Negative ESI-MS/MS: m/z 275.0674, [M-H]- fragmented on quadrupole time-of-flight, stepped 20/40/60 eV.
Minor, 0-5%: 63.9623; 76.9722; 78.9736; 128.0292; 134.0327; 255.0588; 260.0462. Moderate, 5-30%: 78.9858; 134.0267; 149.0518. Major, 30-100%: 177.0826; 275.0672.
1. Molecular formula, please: C11H14F2N2O2S
2. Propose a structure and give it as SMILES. CS(=O)(=O)NC1CCN(c2c(F)cccc2F)C1
3. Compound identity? N-[1-(2,6-difluorophenyl)pyrrolidin-3-yl]methanesulfonamide
